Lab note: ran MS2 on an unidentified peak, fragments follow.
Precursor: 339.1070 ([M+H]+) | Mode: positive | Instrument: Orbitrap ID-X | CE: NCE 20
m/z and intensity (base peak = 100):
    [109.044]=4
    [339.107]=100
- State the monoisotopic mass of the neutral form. 338.1001
- Precursor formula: C18H16FN4S+
- Which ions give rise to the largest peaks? 109.044 C7H6F+
- Label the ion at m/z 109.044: C7H6F+
- What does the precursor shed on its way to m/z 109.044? C11H10N4S
- What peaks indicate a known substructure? 109.044 = fluorobenzyl
- Give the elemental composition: C18H15FN4S
- Index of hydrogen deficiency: 13
- What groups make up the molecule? benzene ring, aryl fluoride
- Any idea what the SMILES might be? Cc1cc(C)cc(-c2nnc3sc(Cc4ccc(F)cc4)nn23)c1
- Name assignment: 3-(3,5-dimethylphenyl)-6-(4-fluorobenzyl)[1,2,4]triazolo[3,4-b][1,3,4]thiadiazole
